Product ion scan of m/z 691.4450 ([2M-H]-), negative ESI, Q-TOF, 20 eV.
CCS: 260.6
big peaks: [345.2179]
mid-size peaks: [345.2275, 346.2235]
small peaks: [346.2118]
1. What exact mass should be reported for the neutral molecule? 346.2256
2. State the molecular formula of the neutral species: C20H30N2O3
